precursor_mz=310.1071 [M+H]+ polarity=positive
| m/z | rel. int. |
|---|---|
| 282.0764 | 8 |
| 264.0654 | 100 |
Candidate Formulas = C8H13F2N7O4 (+0.4 ppm), C18H15NO4 (-0.9 ppm), C19H16FNS (+3.5 ppm), C12H21Cl2N3O2 (-4.1 ppm); 26 CHNOPSFCl formulas within 5 ppm
Formula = C18H15NO4
Precursor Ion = C18H16NO4+
Fragments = 282.0764 C16H12NO4+, 264.0654 C16H10NO3+
Neutral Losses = C2H4 (ethylene) to 282.0764, C2H6O (ethanol) to 264.0654
Name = Ethyl 4-oxo-1-phenoxy-4H-quinolizine-3-carboxylate
Smiles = CCOC(=O)c1cc(Oc2ccccc2)c2ccccn2c1=O
Instrument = Orbitrap ID-X
Collision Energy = 20% (normalized)
